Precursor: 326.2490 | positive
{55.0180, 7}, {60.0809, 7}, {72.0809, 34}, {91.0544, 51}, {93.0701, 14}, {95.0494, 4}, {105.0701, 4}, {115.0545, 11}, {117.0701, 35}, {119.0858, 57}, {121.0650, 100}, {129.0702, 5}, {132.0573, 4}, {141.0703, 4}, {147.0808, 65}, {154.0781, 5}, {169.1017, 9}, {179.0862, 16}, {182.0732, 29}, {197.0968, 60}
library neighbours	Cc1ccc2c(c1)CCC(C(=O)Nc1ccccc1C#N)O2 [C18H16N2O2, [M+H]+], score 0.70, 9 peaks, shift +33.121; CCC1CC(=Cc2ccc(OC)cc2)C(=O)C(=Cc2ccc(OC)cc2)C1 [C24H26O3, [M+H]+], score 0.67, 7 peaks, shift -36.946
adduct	[M+H]+
candidate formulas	C19H32FNO2 (0.0 ppm), C12H32FN7S (-2.1 ppm), C22H31NO (+3.6 ppm), C12H29F2N7O (+4.8 ppm); 6 CHNOPSFCl formulas within 5 ppm
formula	C22H31NO
smiles	Cc1ccc(O)c(C(CCN(C(C)C)C(C)C)c2ccccc2)c1
name	tolterodine
instrument	Orbitrap ID-X
collision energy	NCE 60
